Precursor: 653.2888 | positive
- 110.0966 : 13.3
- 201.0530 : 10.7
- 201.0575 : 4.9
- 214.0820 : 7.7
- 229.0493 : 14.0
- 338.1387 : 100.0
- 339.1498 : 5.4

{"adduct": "[2M+Na]+", "formula": "C16H18FN5O", "precursor_ion": "C32H36F2N10NaO2+", "groups": "amide; tertiary amine; pyridine; pyrrolidine; pyrazole; aryl fluoride", "smiles": "c1cc(-n2ccc(NC(=O)C34CCCN3CCC4)n2)ncc1F", "name": "N-[1-(5-fluoropyridin-2-yl)-1H-pyrazol-3-yl]-hexahydro-1H-pyrrolizine-7a-carboxamide", "instrument": "Bruker timsTOF Pro 2", "collision_energy": "60 eV", "ccs": "247.7"}
